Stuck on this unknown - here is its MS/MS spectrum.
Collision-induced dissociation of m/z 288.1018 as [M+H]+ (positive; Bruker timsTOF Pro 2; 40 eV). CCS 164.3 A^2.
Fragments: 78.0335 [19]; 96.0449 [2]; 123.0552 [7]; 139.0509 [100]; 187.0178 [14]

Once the [M+H]+ adduct is accounted for, M = 288.1018 - 1.0073 = 287.0945 Da.
Mass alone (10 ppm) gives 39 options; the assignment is C11H17N3O4S, error +1.9 ppm, RDBE 5.
Fragments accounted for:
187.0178 C6H7N2O3S+, loss of C5H11NO
123.0552 C6H7N2O+, loss of C5H11NO3S
78.0335 C5H4N+, loss of C6H14N2O4S
Structure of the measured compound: 4-[(3-hydroxy-3-methylpyrrolidin-1-yl)sulfonyl]-1-methyl-1H-pyrrole-2-carboxamide, C11H17N3O4S, Cn1cc(S(=O)(=O)N2CCC(C)(O)C2)cc1C(N)=O.
Without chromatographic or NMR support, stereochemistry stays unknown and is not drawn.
